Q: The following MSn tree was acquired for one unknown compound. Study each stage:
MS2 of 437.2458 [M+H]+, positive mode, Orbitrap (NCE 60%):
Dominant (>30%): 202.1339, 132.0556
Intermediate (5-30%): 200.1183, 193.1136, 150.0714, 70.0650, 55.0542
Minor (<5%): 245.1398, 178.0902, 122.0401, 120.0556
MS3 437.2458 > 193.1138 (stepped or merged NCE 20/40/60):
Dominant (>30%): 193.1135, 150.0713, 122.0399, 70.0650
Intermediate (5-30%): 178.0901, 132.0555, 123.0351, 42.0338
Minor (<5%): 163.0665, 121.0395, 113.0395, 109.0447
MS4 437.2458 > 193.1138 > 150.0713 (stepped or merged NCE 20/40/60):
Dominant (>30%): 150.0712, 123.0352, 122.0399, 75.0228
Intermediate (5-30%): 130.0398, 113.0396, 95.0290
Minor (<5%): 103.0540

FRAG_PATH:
C24H30FN6O+ -(C13H16N4O)-> C11H14FN2+ -(C2H5N)-> C9H9FN+
1. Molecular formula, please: C24H29FN6O
2. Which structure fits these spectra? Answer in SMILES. CC1CCN(c2ccc(-c3noc(CN4CCN(c5ccccc5F)CC4)n3)cn2)CC1
